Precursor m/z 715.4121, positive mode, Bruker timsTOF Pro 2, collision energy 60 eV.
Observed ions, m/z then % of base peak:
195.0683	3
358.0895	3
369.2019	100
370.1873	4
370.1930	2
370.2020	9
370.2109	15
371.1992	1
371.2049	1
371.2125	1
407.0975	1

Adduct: [2M+Na]+
Neutral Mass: 346.2117
Formula: C17H26N6O2
Fragments: 369.2019 C17H26N6NaO2+
